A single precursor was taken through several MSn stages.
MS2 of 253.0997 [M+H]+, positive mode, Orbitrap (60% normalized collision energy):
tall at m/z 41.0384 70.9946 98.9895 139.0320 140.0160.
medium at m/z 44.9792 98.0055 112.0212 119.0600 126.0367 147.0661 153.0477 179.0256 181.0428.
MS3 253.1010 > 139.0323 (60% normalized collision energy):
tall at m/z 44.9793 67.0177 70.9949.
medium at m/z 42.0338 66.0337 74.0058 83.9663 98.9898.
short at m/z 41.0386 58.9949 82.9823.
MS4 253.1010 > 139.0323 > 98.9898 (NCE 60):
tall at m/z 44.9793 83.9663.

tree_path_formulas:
C12H17N2O2S+ -(C6H10O2)-> C6H7N2S+
Formula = C12H16N2O2S
Smiles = Cc1nsc(C)c1C(=O)N(C1CC1)C1COC1
